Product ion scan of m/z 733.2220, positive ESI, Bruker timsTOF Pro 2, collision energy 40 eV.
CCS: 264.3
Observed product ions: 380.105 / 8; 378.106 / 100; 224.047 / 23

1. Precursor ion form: [2M+Na]+
2. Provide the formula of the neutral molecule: C16H19F2N3O2S
3. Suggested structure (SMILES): CCC(Sc1n[nH]c(=O)n1CC1CCCO1)c1ccc(F)cc1F
